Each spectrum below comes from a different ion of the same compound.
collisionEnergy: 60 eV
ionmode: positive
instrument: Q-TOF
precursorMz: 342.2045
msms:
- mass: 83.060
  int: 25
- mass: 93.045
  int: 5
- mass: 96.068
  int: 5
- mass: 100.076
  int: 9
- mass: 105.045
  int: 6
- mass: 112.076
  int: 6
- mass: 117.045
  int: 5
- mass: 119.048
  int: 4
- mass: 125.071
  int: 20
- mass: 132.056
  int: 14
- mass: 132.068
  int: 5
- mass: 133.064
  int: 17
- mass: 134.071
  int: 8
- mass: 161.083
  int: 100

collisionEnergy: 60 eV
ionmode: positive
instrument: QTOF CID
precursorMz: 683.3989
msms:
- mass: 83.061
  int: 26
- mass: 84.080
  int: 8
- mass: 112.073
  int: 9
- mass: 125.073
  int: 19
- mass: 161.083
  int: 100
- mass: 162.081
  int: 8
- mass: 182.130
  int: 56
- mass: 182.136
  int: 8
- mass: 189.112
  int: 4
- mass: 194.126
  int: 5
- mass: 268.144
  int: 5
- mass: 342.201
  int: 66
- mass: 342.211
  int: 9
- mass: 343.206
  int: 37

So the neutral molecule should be 341.1972 from 342.2045 as [M+H]+, 341.1958 from 683.3989 as [2M+H]+.
State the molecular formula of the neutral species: C17H23N7O. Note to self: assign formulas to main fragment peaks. from the [2M+H]+ precursor, 342.201 C17H24N7O+, 182.130 C9H16N3O+, 161.083 C8H9N4+, 125.073 C6H9N2O+, 83.061 C4H7N2+. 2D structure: CN1CCOC(CNc2ccnc3c2cnn3C)C1c1cncn1C.
